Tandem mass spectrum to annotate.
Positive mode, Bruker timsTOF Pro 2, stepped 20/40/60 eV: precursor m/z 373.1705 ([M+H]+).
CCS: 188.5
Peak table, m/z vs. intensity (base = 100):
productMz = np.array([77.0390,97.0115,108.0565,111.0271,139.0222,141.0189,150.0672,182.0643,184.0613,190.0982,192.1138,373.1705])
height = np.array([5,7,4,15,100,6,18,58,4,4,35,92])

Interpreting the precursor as [M+H]+ gives M = 373.1705 - 1.0073, i.e. 372.1632 Da.
How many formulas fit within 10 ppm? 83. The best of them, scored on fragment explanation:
C16H25FN4O3S +0.2 ppm, 100%
C12H24N10S2 +1.5 ppm, 96%
C19H24N4O2S +3.3 ppm, 99%
C15H24N4O7 -3.4 ppm, 97%
C11H20N10O5 +3.8 ppm, 97%
Both C19H24N4O2S and C16H25FN4O3S account for the product ions equally. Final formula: C19H24N4O2S (+3.3 ppm, RDBE 10).
Fragment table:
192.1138 C10H14N3O+, loss of C9H11NOS
182.0643 C9H12NOS+, loss of C10H13N3O
150.0672 C7H8N3O+, loss of C12H17NOS
139.0222 C7H7OS+, loss of C12H18N4O
111.0271 C6H7S+, loss of C13H18N4O2
Fragment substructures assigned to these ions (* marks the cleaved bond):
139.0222 *C(=O)c1sccc1CC
111.0271 *c1sccc1CC
Everything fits 4-(3-ethylthiophene-2-carbonyl)-2-[2-(pyrrolidin-1-yl)pyrimidin-4-yl]morpholine, C19H24N4O2S, SMILES CCc1ccsc1C(=O)N1CCOC(c2ccnc(N3CCCC3)n2)C1.
